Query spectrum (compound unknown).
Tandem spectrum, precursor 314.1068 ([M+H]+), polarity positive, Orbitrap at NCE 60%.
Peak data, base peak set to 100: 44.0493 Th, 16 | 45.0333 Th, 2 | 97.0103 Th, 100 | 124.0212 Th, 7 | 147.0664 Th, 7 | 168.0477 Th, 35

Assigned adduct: [M+H]+. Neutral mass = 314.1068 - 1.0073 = 313.0995 Da.
Mass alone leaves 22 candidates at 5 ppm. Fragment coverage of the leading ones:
C15H15N5OS -0.7 ppm, 100%
C7H17ClFN9S -1.6 ppm, 94%
C14H19NO5S +3.6 ppm, 96%
C12H16FN5O2S -4.3 ppm, 100%
Rather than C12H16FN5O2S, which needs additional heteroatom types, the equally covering C15H15N5OS is selected (-0.7 ppm, RDBE 11).
Top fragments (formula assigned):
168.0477 C8H10NOS+, loss of C7H6N4
147.0664 C7H7N4+, loss of C8H9NOS
124.0212 C6H6NS+, loss of C9H10N4O
97.0103 C5H5S+, loss of C10H11N5O
44.0493 C2H6N+, loss of C13H10N4OS
The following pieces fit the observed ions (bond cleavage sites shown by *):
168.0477 *CCNC(=O)Cc1ccsc1
147.0664 *n1ccc(-c2cnccn2)n1
97.0103 *Cc1ccsc1
Taken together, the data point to c1cnc(-c2ccn(CCNC(=O)Cc3ccsc3)n2)cn1 (C15H15N5OS).
